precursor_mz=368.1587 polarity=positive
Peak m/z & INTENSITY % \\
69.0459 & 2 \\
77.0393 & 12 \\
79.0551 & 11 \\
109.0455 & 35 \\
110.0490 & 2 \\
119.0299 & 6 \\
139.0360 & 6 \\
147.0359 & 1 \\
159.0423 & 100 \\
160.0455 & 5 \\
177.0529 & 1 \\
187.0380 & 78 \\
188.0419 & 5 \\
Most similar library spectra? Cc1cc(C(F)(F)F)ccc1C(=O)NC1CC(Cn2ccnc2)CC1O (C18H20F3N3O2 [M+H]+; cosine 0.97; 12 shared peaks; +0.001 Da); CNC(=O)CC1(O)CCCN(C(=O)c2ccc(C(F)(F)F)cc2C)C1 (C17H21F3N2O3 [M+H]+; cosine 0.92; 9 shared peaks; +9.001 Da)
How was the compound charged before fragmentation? [M+H]+
What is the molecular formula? C18H20F3N3O2
Write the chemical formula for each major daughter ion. 187.0380 C9H6F3O+; 159.0423 C8H6F3+
Write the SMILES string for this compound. Cc1ccc(C(=O)NC2CC(Cn3cccn3)CC2O)cc1C(F)(F)F
Which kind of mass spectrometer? Bruker timsTOF Pro 2
Collision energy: 60 eV
CCS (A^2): 186.4
